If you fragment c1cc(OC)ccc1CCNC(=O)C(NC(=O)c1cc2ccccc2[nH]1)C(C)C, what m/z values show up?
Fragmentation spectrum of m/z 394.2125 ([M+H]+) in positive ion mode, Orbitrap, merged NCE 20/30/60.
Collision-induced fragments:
144.0441:100 215.1179:49 135.0803:41 152.1071:28 243.1129:20 172.1122:5 105.0695:5
